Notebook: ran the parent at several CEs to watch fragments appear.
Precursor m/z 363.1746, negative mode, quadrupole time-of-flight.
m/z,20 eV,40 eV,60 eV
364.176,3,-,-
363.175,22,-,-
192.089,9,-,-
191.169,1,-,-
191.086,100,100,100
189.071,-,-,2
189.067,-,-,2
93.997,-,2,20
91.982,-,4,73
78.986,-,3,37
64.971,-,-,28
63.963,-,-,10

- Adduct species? [M-H]-
- What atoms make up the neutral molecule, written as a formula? C19H28N2O3S
- Tentative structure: CS(=O)(=O)NCC1CCCCN1C(=O)Cc1ccc2c(c1)CCCC2
